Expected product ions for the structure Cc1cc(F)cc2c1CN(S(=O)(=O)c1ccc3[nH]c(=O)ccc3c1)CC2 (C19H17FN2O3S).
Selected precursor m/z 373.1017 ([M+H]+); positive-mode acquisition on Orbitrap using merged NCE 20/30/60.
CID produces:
164.0870(100) [C10H11FN+]
145.0520(48) [C9H7NO+]
373.1010(25) [C19H18FN2O3S+]
162.0549(25)
146.0599(19) [C9H8NO+]
128.0491(13) [C9H6N+]
177.0419(11)
210.0222(8) [C9H8NO3S+]
